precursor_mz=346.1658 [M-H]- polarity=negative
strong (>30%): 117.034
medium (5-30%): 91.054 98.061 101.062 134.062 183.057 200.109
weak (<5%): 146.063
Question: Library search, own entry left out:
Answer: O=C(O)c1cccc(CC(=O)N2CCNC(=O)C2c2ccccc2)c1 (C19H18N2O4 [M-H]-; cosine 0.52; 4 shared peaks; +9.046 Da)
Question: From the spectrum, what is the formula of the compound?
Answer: C19H25NO5
Question: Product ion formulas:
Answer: 134.062 C8H8NO-, 117.034 C8H5O-, 101.062 C5H9O2-
Question: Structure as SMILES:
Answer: O=C(O)c1cccc(CC(=O)N2CCC(OCC3CCCO3)CC2)c1
Question: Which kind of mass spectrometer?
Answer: Bruker timsTOF Pro 2
Question: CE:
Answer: 60 eV
Question: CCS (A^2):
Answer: 194.8
